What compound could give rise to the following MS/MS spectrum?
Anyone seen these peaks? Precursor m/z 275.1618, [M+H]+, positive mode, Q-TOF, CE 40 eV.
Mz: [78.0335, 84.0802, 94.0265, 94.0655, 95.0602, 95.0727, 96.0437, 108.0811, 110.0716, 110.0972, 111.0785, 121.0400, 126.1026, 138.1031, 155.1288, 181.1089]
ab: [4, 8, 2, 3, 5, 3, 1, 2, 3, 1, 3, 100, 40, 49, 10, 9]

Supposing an [M+H]+ ion, M works out to 275.1618 - 1.0073 = 274.1545 Da.
Within 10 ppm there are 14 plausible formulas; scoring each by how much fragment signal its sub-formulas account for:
C13H18N6O +1.1 ppm, 100%
C10H19FN6O2 -3.0 ppm, 59%
C11H23N4O2P -4.9 ppm, 59%
C12H22N2O5 +6.0 ppm, 57%
C13H18N6O (+1.1 ppm, RDBE 8) gives the best fit to the product ions.
The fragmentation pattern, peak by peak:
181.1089 C8H13N4O+, loss of C5H6N2
155.1288 C7H15N4+, loss of C6H4N2O
138.1031 C7H12N3+, loss of C6H7N3O
126.1026 C6H12N3+, loss of C7H7N3O
121.0400 C6H5N2O+, loss of C7H14N4
In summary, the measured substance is CC(C)c1nnc(CNC(=O)Nc2cccnc2)n1C, of composition C13H18N6O.
